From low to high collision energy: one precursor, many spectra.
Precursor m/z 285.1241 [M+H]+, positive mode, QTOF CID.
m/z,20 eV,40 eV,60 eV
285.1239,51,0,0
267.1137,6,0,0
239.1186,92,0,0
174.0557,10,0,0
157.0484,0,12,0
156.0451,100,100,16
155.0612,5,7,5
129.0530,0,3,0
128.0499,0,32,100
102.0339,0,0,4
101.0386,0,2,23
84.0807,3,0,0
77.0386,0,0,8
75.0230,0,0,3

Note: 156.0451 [C10H6NO+] is the top peak at low CE, replaced by 128.0499 [C9H6N+] once the energy is high.
Formula	C16H16N2O3
Smiles	O=C(NC1(C(=O)O)CCCC1)c1cccc2cccnc12
